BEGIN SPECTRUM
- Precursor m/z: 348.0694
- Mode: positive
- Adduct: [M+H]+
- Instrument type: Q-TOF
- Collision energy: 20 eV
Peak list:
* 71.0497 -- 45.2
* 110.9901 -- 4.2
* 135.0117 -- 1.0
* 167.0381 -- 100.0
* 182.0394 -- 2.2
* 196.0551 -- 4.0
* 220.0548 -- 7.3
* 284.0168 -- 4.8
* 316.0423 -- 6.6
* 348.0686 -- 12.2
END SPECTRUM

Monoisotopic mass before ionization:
347.0610
Parent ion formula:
C12H18N3O5S2+
Product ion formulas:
316.0423 C11H14N3O4S2+, 284.0168 C10H10N3O3S2+, 167.0381 C5H11O4S+, 71.0497 C4H7O+
Fragment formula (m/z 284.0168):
C10H10N3O3S2+
Annotated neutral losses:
CH4O (methanol) to 316.0423
Formula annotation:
C12H17N3O5S2
From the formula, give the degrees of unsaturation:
6
Which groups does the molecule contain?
methoxy; sulfonamide; thiophene
Q: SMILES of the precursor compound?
COCC(CS(=O)(=O)NCc1noc(-c2cccs2)n1)OC
